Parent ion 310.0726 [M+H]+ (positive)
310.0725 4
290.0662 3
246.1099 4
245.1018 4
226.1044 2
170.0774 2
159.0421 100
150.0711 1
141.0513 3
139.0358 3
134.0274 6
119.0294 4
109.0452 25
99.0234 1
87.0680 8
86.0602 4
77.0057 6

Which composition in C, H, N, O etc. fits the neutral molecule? C12H14F3NO3S. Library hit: N-methyl-2-{[3-(trifluoromethyl)phenyl]methanesulfonyl}propanamide. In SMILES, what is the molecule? CNC(=O)C(C)S(=O)(=O)Cc1cccc(C(F)(F)F)c1. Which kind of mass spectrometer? Bruker timsTOF Pro 2. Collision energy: 20/40/60 eV combined. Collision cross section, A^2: 156.9.
